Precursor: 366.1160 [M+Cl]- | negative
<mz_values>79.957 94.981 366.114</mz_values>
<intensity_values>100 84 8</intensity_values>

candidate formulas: C16H21N5OS (-0.2 ppm), C10H20F3N5O4 (-0.4 ppm), C13H22FN5O2S (-3.7 ppm), C13H27F2NO2S2 (+4.4 ppm), C14H28Cl2FNO2 (-4.6 ppm); 22 CHNOPSFCl formulas within 5 ppm
formula: C16H21N5OS
instrument: Orbitrap ID-X, MSn scans merged into one pseudo-MS2
collision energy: merged NCE 15/20/40/60
